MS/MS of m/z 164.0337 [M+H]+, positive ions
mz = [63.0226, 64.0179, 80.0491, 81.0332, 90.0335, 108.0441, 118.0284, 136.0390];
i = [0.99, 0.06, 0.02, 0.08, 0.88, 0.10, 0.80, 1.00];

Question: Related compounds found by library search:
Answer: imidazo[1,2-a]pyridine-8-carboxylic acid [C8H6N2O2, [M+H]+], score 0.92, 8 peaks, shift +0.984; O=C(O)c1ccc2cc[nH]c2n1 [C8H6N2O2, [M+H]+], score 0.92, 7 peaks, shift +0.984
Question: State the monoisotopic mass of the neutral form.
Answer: 163.0269
Question: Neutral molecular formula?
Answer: C8H5NO3
Question: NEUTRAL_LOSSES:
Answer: CO (carbon monoxide) to 136.0390, CH2O2 (formic acid (or H2O + CO)) to 118.0284
Question: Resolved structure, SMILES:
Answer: O=C(O)c1nccc2occc12
Question: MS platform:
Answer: Orbitrap ID-X
Question: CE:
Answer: NCE 60
